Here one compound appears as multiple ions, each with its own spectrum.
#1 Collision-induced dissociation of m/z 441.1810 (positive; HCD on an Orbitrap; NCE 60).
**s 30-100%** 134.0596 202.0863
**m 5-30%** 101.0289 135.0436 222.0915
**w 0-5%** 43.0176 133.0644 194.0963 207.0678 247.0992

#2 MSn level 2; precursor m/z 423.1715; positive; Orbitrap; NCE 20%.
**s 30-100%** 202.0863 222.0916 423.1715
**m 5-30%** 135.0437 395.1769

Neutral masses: 440.1737 from 441.1810 as [M+H]+; 440.1748 from 423.1715 as [M+H-H2O]+.
Question: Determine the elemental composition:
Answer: C27H24N2O4
Question: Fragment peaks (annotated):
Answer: from the [M+H]+ precursor, 222.0915 C15H12NO+, 202.0863 C12H12NO2+, 135.0436 C8H7O2+, 134.0596 C8H8NO+
Question: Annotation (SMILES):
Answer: COc1ccc(-c2nc(CN3C(=O)C(O)(c4ccc(C)cc4)c4ccccc43)c(C)o2)cc1
